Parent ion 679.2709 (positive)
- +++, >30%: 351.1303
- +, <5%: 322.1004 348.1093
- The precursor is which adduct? [2M+Na]+
- What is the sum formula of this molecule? C16H19F3N2O2
- Instrument: Bruker timsTOF Pro 2
- Collision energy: 20 eV
- CCS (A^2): 243.7
